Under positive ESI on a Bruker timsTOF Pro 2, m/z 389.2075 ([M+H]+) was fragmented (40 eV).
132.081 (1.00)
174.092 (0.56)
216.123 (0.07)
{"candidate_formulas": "C12H30FN6O5P (+0.7 ppm), C21H28N2O5 (+1.0 ppm), C15H30F2N2O7 (-4.9 ppm), C14H28ClF3N6O (+9.5 ppm); 79 CHNOPSFCl formulas within 10 ppm", "formula": "C21H28N2O5", "rdbe": "9", "groups": "carboxylic acid, amide, methoxy, benzene ring, piperidine", "smiles": "COC(C(=O)O)C1CCN(C(=O)CC2c3ccccc3CCN2C(C)=O)CC1"}
